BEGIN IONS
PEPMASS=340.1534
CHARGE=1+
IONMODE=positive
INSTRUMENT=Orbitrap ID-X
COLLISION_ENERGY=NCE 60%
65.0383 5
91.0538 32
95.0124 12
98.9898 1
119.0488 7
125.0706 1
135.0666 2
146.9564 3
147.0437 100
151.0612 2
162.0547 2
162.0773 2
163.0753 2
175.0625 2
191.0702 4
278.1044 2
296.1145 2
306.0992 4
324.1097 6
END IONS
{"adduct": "[M+H]+", "neutral_mass": "339.1471", "precursor_ion": "C20H22NO4+", "fragments": "147.0437 C9H7O2+, 119.0488 C8H7O+, 91.0538 C7H7+, 65.0383 C5H5+", "diagnostic_ions": "91.0538 = benzyl/tropylium", "formula": "C20H21NO4", "rdbe": "11", "groups": "amide; benzene ring; furan", "smiles": "C(=O)(COc1ccc(C(C)C)cc1)NCc1ccc(-c2ccco2)o1"}
